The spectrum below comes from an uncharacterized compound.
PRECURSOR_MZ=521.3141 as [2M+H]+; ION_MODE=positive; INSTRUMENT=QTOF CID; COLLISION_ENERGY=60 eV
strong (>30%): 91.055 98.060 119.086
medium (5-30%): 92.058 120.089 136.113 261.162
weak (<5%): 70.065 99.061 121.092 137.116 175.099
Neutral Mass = 260.1525
Precursor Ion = C30H41N4O4+
Diagnostic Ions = 91.055 = benzyl/tropylium
Formula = C15H20N2O2
Rdbe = 7
Groups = amide; lactam; benzene ring
Smiles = CC(CNC(=O)C1CCCC(=O)N1)c1ccccc1
Name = 6-oxo-N-(2-phenylpropyl)piperidine-2-carboxamide
